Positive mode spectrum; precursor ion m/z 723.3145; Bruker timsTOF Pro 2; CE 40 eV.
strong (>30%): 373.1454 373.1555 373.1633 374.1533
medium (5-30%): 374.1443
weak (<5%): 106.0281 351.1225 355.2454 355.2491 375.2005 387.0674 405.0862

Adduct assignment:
[2M+Na]+
State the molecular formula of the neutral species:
C21H22N2O3
Give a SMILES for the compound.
CC1CCc2ccccc2N1C(=O)COc1ccc2c(c1)NC(=O)CC2
